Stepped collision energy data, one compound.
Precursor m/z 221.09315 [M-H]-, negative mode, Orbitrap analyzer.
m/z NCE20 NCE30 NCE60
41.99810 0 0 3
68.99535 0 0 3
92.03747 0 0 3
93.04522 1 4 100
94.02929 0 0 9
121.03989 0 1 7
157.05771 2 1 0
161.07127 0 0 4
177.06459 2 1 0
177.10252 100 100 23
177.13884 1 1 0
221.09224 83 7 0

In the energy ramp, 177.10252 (C10H13N2O-) starts as the base peak and 93.04522 (C5H5N2-) ends as it.
Question: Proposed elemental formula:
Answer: C11H14N2O3
Question: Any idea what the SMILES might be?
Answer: O=C(Nc1ccncc1C(=O)O)C(C)(C)C
